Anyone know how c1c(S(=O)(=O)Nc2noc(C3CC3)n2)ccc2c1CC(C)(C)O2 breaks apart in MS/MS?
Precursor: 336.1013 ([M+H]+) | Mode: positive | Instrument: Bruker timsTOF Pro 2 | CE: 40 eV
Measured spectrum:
Moderate, 5-30%: 91.0546 117.0703 133.0647 148.0513 162.0668 211.0430
Intense, above 30% of base peak: 119.0859 147.0810 149.0588 163.0759 204.1139
CCS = 183.1
